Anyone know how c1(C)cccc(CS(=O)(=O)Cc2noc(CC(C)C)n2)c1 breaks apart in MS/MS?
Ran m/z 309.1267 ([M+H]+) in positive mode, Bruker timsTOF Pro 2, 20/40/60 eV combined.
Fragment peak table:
**+++ [> 30 %]** 105.0707 [C8H9+]
**++ [5–30 %]** 77.0397 [C6H5+] / 79.0553 [C6H7+] / 103.0551 [C8H7+] / 161.1082
Collision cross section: 167.9
